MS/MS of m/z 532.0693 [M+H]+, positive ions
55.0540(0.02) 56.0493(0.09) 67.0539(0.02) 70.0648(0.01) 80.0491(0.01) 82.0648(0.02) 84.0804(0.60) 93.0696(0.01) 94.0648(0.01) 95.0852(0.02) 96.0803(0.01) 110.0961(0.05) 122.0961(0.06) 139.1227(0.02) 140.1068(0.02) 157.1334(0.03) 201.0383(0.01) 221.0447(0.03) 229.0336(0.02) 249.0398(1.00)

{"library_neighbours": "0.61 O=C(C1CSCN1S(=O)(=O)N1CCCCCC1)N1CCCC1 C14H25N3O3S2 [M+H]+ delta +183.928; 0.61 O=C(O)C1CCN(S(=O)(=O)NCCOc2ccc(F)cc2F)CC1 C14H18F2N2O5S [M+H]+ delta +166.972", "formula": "C21H21F3IN3O2", "smiles": "O=C(c1ccc(F)c(F)c1Nc1ccc(I)cc1F)N1CC(O)(C2CCCCN2)C1", "name": "Cobimetinib", "instrument": "Orbitrap ID-X", "collision_energy": "60% (normalized)"}
